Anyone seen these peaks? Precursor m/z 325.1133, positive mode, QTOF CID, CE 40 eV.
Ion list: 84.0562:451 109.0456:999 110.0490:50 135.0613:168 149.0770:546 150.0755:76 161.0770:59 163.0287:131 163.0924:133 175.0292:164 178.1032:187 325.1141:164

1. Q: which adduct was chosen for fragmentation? [M+H]+
2. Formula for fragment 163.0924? C11H12F+
3. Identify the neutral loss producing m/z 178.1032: C3H5N3O2S
4. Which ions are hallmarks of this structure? 109.0456 = fluorobenzyl
5. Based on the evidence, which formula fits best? C14H17FN4O2S
6. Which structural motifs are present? sulfonamide, benzene ring, pyrrolidine, aryl fluoride
7. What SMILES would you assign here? Cn1cnnc1S(=O)(=O)N1CCC(Cc2ccc(F)cc2)C1
8. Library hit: 3-({3-[(4-fluorophenyl)methyl]pyrrolidin-1-yl}sulfonyl)-4-methyl-4H-1,2,4-triazole
